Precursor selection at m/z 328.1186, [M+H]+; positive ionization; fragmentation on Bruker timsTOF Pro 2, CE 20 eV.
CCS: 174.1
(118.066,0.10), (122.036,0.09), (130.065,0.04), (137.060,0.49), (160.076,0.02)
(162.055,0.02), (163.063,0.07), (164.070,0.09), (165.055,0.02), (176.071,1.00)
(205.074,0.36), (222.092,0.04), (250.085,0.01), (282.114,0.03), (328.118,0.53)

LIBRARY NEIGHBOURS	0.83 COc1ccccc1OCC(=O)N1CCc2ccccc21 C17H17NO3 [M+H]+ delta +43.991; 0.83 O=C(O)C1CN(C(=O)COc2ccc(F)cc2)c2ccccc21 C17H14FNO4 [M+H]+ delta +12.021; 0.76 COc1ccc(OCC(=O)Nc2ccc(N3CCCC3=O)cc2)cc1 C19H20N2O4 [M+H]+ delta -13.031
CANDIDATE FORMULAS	C9H19F2N7S2 (+0.6 ppm), C18H17NO5 (+2.0 ppm), C16H19F2NO2S (+2.7 ppm), C11H17F4N5S (-8.4 ppm), C13H21Cl2F2N3 (+10.0 ppm); 52 CHNOPSFCl formulas within 10 ppm
FORMULA	C18H17NO5
FRAGMENTS	205.074 C11H11NO3+, 176.071 C10H10NO2+, 164.070 C9H10NO2+, 163.063 C9H9NO2+, 137.060 C8H9O2+, 130.065 C9H8N+, 122.036 C7H6O2+, 118.066 C8H8N+
GROUPS	carboxylic acid, amide, methoxy, benzene ring
SMILES	COc1ccccc1OCC(=O)N1CC(C(=O)O)c2ccccc21
NAME	1-[2-(2-methoxyphenoxy)acetyl]-2,3-dihydro-1H-indole-3-carboxylic acid
